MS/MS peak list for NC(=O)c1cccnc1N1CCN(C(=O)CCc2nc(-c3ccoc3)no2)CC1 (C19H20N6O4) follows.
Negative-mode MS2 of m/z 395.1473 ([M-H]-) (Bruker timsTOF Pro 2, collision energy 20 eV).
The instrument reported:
136.053 | 18; 180.096 | 5; 205.110 | 20; 259.125 | 6; 287.115 | 9; 349.145 | 6; 377.140 | 6; 395.148 | 100
Ion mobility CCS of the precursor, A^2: 196.8
